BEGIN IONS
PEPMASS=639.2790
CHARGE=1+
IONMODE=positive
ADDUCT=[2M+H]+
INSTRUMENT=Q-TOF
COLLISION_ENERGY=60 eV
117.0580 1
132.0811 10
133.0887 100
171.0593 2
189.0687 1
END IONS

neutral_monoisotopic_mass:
319.1354
What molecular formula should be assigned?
C16H21N3O2S
Structure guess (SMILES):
Cc1cccc2c1N(S(=O)(=O)c1cn(CC(C)C)cn1)CC2
